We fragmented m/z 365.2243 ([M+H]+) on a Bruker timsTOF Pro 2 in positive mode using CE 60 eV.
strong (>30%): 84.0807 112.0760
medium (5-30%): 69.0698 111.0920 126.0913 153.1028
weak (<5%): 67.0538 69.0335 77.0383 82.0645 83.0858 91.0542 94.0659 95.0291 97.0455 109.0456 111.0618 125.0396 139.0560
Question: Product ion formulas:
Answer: 112.0760 C6H10NO+, 111.0920 C6H11N2+, 84.0807 C5H10N+
Question: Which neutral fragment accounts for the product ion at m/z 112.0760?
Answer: C14H20FNO2
Question: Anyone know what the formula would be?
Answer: C20H29FN2O3
Question: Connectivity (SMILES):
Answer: CC(=O)N1CCCC(C(=O)NC(COc2ccccc2F)C(C)(C)C)C1
